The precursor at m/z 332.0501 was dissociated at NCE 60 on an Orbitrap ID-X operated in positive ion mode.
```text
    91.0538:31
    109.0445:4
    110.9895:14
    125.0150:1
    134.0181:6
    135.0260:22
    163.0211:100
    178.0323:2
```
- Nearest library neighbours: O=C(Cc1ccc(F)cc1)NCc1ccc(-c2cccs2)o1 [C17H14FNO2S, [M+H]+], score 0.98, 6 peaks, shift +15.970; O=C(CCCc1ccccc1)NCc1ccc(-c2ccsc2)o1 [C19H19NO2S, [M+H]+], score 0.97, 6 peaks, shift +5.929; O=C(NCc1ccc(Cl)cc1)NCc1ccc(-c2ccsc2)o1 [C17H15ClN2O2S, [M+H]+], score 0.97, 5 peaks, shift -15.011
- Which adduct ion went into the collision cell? [M+H]+
- Uncharged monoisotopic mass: 331.0434
- Which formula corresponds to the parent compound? C17H14ClNO2S
- Major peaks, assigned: 163.0211 C9H7OS+, 135.0260 C8H7S+, 134.0181 C8H6S+, 91.0538 C7H7+
- Canonical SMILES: O=C(Cc1ccccc1Cl)NCc1ccc(-c2cccs2)o1
